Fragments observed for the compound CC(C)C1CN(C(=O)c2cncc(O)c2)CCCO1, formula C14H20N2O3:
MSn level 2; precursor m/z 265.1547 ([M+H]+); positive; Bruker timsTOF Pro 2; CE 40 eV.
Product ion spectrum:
mzs <- c(94.030, 95.038, 96.045, 114.092, 122.025, 124.040, 140.108, 142.123, 151.051, 265.156)
intensities <- c(29, 41, 251, 102, 23, 999, 25, 80, 38, 44)
ann <- c("C5H4NO+", "C5H5NO+", "C5H6NO+", "C6H12NO+", "C6H4NO2+", "C6H6NO2+", "C8H14NO+", "C8H16NO+", "C7H7N2O2+", "C14H21N2O3+")
